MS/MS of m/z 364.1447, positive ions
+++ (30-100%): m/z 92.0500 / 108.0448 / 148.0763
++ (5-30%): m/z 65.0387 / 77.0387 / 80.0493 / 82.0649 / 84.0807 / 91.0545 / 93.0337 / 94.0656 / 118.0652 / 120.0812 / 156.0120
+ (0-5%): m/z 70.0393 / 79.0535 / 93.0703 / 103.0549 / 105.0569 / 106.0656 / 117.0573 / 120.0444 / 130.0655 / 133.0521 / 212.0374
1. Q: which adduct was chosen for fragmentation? [M+H]+
2. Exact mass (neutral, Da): 363.1365
3. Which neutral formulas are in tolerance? C13H22FN5O4S (-0.6 ppm), C16H21N5O3S (+2.5 ppm), C19H17F4N3 (+4.3 ppm), C9H15F6N9 (+5.4 ppm), C11H26ClN3O8 (-9.4 ppm); 85 CHNOPSFCl formulas within 10 ppm
4. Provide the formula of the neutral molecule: C16H21N5O3S
5. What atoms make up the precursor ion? C16H22N5O3S+
6. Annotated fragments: 156.0120 C6H6NO2S+, 148.0763 C9H10NO+, 120.0812 C8H10N+, 94.0656 C6H8N+, 92.0500 C6H6N+, 84.0807 C5H10N+, 80.0493 C5H6N+, 65.0387 C5H5+
7. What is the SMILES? CCC(=O)Nc1ccc(S(=O)(=O)N2CCCC(n3cncn3)C2)cc1
8. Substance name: N-(4-{[3-(1H-1,2,4-triazol-1-yl)piperidin-1-yl]sulfonyl}phenyl)propanamide
9. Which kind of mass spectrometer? Bruker timsTOF Pro 2
10. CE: 60 eV
11. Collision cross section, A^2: 177.8
